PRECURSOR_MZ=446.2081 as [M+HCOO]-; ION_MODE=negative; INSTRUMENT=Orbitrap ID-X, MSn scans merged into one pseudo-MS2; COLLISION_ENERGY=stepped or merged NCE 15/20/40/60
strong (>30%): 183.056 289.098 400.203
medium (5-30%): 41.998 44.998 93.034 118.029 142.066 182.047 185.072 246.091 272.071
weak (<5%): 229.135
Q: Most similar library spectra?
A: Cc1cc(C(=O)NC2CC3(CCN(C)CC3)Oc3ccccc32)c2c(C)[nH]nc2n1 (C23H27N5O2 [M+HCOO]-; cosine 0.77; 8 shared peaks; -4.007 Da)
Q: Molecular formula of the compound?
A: C25H27N3O2
Q: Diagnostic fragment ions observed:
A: 41.998 = cyanate
Q: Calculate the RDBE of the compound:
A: 14
Q: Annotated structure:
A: Cc1nc2ccccc2cc1C(=O)NC1CC2(CCN(C)CC2)Oc2ccccc21
